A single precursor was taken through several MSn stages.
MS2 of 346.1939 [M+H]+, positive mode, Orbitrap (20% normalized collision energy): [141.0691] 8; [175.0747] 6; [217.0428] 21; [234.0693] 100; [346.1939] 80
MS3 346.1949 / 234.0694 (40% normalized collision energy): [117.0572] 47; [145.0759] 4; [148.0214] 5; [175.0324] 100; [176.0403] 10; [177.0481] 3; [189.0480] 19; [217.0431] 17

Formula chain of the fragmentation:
C19H28N3OS+, minus C8H16 gives C11H12N3OS+
Question: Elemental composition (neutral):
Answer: C19H27N3OS
Question: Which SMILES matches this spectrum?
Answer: CC(C)(C)CC(C)(C)NC(=O)CSc1ncc(-c2ccccc2)[nH]1
